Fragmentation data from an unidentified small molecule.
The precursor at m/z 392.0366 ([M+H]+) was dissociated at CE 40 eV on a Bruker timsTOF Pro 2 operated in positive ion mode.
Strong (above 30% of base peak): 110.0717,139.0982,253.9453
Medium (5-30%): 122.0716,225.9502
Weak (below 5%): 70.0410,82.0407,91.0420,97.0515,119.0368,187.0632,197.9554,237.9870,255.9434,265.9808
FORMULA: C15H14BrN5O3
SMILES: O=C1COc2cc(Br)cc(C(=O)NCc3nncn3C3CC3)c2N1
